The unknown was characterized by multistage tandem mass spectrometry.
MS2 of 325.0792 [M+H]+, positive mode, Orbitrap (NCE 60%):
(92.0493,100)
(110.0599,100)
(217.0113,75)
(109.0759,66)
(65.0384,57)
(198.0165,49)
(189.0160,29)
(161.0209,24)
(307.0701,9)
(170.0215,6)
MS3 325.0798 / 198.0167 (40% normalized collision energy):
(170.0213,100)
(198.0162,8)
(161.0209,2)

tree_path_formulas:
C15H12F3N2O3+, minus C6H9NO2 gives C9H3F3NO+
FORMULA	C15H11F3N2O3
NAME	2-((6-Methylpyridin-2-yl)carbamoyl)-5-(trifluoromethyl)benzoic acid
SMILES	Cc1cccc(NC(=O)c2ccc(C(F)(F)F)cc2C(=O)O)n1
